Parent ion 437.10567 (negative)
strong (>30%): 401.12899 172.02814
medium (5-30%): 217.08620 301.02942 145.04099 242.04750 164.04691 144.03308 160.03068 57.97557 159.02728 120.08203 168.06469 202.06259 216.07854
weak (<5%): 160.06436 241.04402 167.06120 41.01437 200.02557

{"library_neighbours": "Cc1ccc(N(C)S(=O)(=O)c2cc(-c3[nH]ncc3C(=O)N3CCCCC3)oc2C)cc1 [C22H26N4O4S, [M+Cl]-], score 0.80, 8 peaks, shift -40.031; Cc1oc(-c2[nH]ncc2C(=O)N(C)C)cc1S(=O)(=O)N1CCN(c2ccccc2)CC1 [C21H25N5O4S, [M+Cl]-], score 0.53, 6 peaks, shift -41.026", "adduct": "[M+Cl]-", "neutral_mass": "402.1362", "candidate_formulas": "C19H22N4O4S (+0.2 ppm), C14H17F3N8O3 (-3.2 ppm), C20H23FN4S2 (+3.6 ppm); 79 CHNOPSFCl formulas within 5 ppm", "formula": "C19H22N4O4S", "rdbe": "11", "groups": "amide; aniline nitrogen; sulfonamide; benzene ring; furan; pyrazole", "smiles": "CCN(c1ccccc1)S(=O)(=O)c1cc(-c2[nH]ncc2C(=O)N(C)C)oc1C", "name": "5-{4-[ETHYL(PHENYL)SULFAMOYL]-5-METHYLFURAN-2-YL}-N,N-DIMETHYL-1H-PYRAZOLE-4-CARBOXAMIDE", "instrument": "Orbitrap ID-X, MSn scans merged into one pseudo-MS2", "collision_energy": "merged NCE 15/20/40/60"}
